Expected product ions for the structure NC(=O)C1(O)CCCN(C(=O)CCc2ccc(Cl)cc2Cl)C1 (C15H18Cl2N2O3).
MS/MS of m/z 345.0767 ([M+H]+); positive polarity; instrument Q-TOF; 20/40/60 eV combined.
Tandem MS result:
84.082 6 C5H10N+
100.076 57 C5H10NO+
102.047 7 C8H6+
110.061 5 C6H8NO+
123.001 3 C7H4Cl+
127.087 15 C6H11N2O+
137.016 13 C8H6Cl+
145.098 100 C6H13N2O2+
158.977 34 C7H5Cl2+
172.992 30 C8H7Cl2+
300.057 14 C14H16Cl2NO2+
345.077 62 C15H19Cl2N2O3+
CCS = 168.9
